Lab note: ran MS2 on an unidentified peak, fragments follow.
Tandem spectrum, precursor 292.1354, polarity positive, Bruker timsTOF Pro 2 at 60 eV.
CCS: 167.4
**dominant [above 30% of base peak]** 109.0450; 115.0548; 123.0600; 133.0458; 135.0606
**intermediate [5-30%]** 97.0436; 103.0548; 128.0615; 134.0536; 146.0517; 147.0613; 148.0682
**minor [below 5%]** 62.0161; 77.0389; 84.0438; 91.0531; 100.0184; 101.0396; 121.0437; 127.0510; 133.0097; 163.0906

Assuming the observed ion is [M+H]+, M is 292.1354 - 1.0073 = 291.1281 Da.
Elemental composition C16H18FNO3 (+3.6 ppm, RDBE 8), picked from 22 formulas within 10 ppm.
Diagnostic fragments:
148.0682 C10H9F+, loss of C6H10NO3
147.0613 C10H8F+, loss of C6H11NO3
146.0517 C10H7F+, loss of C6H12NO3
135.0606 C9H8F+, loss of C7H11NO3
134.0536 C9H7F+, loss of C7H12NO3
133.0458 C9H6F+, loss of C7H13NO3
128.0615 C10H8+, loss of C6H11FNO3
123.0600 C8H8F+, loss of C8H11NO3
109.0450 C7H6F+, loss of C9H13NO3; fluorobenzyl
Rough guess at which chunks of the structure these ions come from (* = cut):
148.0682 *C1CCc2c(F)cccc2C1*
147.0613 *C1CCc2c(F)cccc2C1*
146.0517 *C1CCc2c(F)cccc2C1*
123.0600 *CCc1c(*)cccc1F
The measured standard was 2-[(5-fluoro-2-methyl-1,2,3,4-tetrahydronaphthalen-1-yl)carbamoyl]cyclopropane-1-carboxylic acid (C16H18FNO3), SMILES CC1CCc2c(F)cccc2C1NC(=O)C1CC1C(=O)O.
